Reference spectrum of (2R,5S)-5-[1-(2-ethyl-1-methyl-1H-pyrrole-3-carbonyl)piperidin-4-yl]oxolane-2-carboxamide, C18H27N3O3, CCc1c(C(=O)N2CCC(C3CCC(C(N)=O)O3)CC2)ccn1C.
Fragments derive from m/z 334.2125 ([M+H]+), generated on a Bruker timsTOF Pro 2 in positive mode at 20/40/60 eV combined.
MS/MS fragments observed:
Mass, Intensity
93.0578, 6
108.0812, 6
121.0526, 4
136.0763, 100
334.2127, 5
CCS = 175.9
